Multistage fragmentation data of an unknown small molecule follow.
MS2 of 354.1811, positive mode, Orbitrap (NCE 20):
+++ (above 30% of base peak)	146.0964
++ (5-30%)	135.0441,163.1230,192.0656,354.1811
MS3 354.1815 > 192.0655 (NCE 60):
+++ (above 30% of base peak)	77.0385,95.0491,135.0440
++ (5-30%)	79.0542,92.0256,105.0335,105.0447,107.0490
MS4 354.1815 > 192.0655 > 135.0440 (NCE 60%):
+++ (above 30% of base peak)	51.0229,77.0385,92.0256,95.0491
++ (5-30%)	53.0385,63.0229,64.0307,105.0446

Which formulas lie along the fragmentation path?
C20H24N3O3+ -(C10H14N2)-> C10H10NO3+ -(C2H3NO)-> C8H7O2+
ADDUCT	[M+H]+
FORMULA	C20H23N3O3
SMILES	COc1ccccc1C(=O)NCC(=O)NC1CN(C)Cc2ccccc21
